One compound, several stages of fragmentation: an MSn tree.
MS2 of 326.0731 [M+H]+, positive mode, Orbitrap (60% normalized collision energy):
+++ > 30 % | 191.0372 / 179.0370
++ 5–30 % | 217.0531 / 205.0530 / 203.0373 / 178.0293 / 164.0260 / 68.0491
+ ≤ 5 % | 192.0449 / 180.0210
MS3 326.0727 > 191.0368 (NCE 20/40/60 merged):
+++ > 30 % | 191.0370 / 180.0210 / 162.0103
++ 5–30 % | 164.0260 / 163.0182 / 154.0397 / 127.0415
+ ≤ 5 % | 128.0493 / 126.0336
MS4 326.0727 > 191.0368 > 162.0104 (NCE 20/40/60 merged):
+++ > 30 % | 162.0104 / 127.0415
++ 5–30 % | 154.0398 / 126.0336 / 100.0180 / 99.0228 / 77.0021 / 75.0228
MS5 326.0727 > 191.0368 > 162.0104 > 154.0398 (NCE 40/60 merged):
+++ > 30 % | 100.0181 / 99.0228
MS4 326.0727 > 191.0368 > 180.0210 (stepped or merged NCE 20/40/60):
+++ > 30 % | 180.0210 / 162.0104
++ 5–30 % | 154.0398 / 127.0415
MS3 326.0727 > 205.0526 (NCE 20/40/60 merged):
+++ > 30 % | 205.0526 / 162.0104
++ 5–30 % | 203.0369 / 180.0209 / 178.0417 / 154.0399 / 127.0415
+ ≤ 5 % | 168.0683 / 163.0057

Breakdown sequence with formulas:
C14H17ClN3O2S+ -(C4H9NO2S)-> C10H8ClN2+ -(CH3N)-> C9H5ClN+
C14H17ClN3O2S+ -(C3H7NO2S)-> C11H10ClN2+
Question: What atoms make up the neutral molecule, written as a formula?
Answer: C14H16ClN3O2S
Question: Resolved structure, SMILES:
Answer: CS(=O)(=O)N1CCN(c2ccc3cc(Cl)ccc3n2)CC1
